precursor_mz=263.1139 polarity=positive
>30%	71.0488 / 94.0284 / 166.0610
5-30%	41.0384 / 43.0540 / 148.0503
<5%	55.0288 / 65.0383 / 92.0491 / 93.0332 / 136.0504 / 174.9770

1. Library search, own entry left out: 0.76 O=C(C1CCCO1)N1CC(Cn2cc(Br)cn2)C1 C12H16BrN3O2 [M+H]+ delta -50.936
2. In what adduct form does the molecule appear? [M+H]+
3. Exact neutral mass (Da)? 262.1066
4. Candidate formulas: C12H14N4O3 (+0.1 ppm), C10H16F2N4S (+1.0 ppm), C8H18F3N2O2P (+3.1 ppm), C7H15ClN8O (+3.4 ppm), C7H17F3N4OS (-3.4 ppm); 8 CHNOPSFCl formulas within 5 ppm
5. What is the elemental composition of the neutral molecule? C12H14N4O3
6. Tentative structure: O=C(NCc1nc(-c2ccco2)n[nH]1)C1CCCO1
7. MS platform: Orbitrap ID-X
8. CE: 60% (normalized)
